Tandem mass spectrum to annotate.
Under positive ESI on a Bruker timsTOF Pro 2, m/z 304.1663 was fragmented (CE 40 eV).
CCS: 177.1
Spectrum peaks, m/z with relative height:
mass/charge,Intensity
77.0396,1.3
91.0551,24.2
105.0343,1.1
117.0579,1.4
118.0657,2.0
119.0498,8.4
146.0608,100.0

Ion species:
[M+H]+
MONOISOTOPIC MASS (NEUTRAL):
303.1583
Precursor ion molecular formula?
C16H22N3O3+
Molecular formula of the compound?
C16H21N3O3
Name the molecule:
1-[(3-cyano-4-methoxyphenyl)methyl]-2-(methoxymethyl)pyrrolidine-2-carboxamide
In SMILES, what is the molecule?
COCC1(C(N)=O)CCCN1Cc1ccc(OC)c(C#N)c1
